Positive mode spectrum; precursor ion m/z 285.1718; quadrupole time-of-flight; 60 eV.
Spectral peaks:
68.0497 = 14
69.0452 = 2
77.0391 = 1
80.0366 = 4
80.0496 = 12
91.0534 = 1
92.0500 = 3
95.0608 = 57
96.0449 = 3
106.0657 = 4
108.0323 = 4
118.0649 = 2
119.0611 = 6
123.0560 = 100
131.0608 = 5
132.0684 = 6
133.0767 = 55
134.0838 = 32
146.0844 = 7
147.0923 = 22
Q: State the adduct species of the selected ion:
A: [M+H]+
Q: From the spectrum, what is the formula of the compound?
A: C16H20N4O
Q: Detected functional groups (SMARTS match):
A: amide; aniline nitrogen; benzene ring; imidazole
Q: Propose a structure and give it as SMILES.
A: CCc1nc(C(=O)N2CCN(CC)c3ccccc32)c[nH]1
